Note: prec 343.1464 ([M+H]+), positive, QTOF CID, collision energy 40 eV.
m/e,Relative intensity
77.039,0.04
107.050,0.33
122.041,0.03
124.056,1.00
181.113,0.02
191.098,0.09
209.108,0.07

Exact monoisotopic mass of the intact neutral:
342.1380
Possible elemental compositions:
C14H23ClN6S (-0.6 ppm), C19H19FN2O3 (+3.4 ppm), C27H18 (-5.0 ppm); 65 CHNOPSFCl formulas within 10 ppm
What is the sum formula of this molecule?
C19H19FN2O3
Major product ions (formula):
209.108 C11H14FN2O+; 191.098 C11H12FN2+; 124.056 C7H7FN+; 77.039 C6H5+
Which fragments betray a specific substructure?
77.039 = phenyl
Proposed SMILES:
CN(C(=O)Cc1cccc(O)c1)C1CCN(c2ccccc2F)C1=O
